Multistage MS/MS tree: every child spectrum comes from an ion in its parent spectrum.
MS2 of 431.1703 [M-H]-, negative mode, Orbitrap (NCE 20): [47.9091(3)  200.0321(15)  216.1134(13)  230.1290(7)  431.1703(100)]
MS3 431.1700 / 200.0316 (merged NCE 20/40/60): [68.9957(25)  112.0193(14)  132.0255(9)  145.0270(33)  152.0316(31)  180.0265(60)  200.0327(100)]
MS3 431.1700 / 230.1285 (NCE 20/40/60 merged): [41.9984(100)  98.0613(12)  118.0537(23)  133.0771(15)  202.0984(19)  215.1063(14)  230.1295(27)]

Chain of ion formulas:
C22H22F3N4O2-, minus C9H6F3NO gives C13H16N3O-
Which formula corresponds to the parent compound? C22H23F3N4O2. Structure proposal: Cc1cc(-c2nnc(C3CCC3)o2)c(C)n1CC(=O)NCc1ccccc1C(F)(F)F.
